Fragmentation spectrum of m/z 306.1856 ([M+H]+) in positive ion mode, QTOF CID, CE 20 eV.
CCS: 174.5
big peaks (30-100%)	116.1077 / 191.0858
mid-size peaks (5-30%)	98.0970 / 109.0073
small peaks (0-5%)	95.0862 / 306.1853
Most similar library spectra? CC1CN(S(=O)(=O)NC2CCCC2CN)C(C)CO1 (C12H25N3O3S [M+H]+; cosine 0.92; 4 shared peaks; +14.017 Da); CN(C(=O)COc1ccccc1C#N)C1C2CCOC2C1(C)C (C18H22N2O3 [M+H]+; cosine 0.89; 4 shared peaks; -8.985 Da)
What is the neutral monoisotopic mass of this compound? 305.1773
Neutral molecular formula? C13H27N3O3S
SMILES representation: C1(NS(=O)(=O)N2CC(C)OC(C)C2)CCCCC1CN
